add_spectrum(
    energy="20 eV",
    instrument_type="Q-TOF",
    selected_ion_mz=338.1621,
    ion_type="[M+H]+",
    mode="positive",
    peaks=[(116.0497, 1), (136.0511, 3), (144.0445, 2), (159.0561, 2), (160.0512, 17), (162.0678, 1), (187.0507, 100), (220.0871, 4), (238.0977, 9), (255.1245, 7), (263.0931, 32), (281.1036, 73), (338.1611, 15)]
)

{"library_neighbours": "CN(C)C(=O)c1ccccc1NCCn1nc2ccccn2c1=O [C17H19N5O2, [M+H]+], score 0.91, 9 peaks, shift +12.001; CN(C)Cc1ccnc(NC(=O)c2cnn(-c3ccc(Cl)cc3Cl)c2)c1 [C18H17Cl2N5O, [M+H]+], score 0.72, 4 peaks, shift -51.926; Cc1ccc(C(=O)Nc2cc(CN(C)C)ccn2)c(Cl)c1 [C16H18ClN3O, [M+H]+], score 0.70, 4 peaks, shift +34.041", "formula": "C18H19N5O2", "name": "N-cyclopropyl-2-[(2-{3-oxo-2H,3H-[1,2,4]triazolo[4,3-a]pyridin-2-yl}ethyl)amino]benzamide", "smiles": "O=C(NC1CC1)c1ccccc1NCCn1nc2ccccn2c1=O"}
